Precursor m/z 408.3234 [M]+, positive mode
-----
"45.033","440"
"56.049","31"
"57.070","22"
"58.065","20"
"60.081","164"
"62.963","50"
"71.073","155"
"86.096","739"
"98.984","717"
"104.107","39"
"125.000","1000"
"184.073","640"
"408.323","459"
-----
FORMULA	C21H47NO4P+
DIAGNOSTIC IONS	184.073 = phosphocholine head group; 104.107 = choline; 60.081 = protonated trimethylamine; 58.065 = dimethyliminium
CLASS	Organonitrogen compounds / Quaternary ammonium salts
NP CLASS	Fatty acids; Glycerophospholipids
SMILES	CCCCCCCCCCCCCCCCOP(=O)(O)OCC[N+](C)(C)C
NAME	Miltefosine
INSTRUMENT	Orbitrap ID-X, MSn scans merged into one pseudo-MS2
COLLISION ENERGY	NCE 20/40/45/60 merged
